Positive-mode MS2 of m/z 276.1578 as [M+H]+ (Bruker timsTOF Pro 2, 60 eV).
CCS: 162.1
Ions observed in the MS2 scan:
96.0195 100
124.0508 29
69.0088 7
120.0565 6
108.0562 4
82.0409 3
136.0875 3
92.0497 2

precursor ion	C12H18N7O+
fragments	124.0508 C5H6N3O+, 120.0565 C6H6N3+, 108.0562 C5H6N3+, 96.0195 C3H2N3O+
formula	C12H17N7O
rdbe	8
groups	amide; piperidine
smiles	CCn1ncc(C(=O)N2CCCCC2c2nc[nH]n2)n1
